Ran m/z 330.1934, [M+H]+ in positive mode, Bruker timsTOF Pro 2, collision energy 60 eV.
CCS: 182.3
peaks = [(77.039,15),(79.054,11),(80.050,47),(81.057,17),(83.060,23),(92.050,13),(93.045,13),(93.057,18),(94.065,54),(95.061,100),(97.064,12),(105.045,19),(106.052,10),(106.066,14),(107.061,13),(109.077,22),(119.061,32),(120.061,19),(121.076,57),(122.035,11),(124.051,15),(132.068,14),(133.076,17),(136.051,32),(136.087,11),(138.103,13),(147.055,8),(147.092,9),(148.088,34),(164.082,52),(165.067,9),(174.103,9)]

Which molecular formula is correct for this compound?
C17H23N5O2
Which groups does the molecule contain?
amide; pyrazole
Propose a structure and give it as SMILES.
Cn1cc(C2OCCCC2C(=O)Nc2cc(C3CC3)n(C)n2)cn1
Compound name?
(2R,3R)-N-(5-cyclopropyl-1-methyl-1H-pyrazol-3-yl)-2-(1-methyl-1H-pyrazol-4-yl)oxane-3-carboxamide
